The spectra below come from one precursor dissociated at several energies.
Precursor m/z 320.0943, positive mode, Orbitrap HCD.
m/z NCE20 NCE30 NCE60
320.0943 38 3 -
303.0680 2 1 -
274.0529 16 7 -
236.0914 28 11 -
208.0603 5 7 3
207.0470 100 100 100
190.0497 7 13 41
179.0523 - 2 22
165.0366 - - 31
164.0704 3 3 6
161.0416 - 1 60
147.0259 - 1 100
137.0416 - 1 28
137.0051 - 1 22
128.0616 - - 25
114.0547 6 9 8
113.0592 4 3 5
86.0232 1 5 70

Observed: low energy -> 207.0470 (C11H11O2S+) base peak; high energy -> 147.0259 (C9H7S+) base peak.
adduct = [M+H]+
fragments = 274.0529 C14H12NO3S+, 236.0914 C12H14NO4+, 207.0470 C11H11O2S+, 190.0497 C10H8NO3+, 179.0523 C10H11OS+, 165.0366 C9H9OS+, 161.0416 C10H9S+, 147.0259 C9H7S+
formula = C16H17NO4S
smiles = CCOC(=O)C1=C(N)OC2=C(C(=O)CCC2)C1c1cccs1
